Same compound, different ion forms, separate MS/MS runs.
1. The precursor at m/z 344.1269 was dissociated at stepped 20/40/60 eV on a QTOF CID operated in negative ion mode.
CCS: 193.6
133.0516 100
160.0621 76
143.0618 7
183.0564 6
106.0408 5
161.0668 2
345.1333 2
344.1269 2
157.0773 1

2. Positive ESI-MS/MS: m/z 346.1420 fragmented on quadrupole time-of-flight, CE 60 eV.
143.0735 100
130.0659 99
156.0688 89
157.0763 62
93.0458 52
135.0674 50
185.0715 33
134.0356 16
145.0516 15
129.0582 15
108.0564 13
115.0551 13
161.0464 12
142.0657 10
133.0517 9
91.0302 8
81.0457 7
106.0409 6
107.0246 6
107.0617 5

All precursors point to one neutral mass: 345.1342 from 344.1269 as [M-H]-; 345.1347 from 346.1420 as [M+H]+.
Formula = C18H15N7O
Fragments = from the [M+H]+ precursor, 157.0763 C10H9N2+; 156.0688 C10H8N2+; 143.0735 C10H9N+; 130.0659 C9H8N+; 93.0458 C5H5N2+
Smiles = O=C(NCc1ccnc2ccccc12)Nc1cccnc1-n1cncn1
